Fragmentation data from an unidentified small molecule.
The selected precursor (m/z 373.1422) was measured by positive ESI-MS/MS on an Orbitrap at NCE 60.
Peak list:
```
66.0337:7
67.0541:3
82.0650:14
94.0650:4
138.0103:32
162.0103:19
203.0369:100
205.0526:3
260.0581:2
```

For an [M+H]+ ion, the uncharged species has mass 373.1422 - 1.0073 = 372.1349 Da.
Of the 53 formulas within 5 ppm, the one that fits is C19H21ClN4O2 (-1.0 ppm, RDBE 11).
Explaining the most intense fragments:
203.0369 C11H8ClN2+, loss of C8H14N2O2
94.0650 C6H8N+, loss of C13H14ClN3O2
82.0650 C5H8N+, loss of C14H14ClN3O2
67.0541 C5H7+, loss of C14H15ClN4O2
66.0337 C4H4N+, loss of C15H18ClN3O2
It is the C19H21ClN4O2 compound drawn as CNC(=O)C1CCN(C(=O)c2cc(C)nc(-c3ccc(Cl)cc3)n2)CC1.
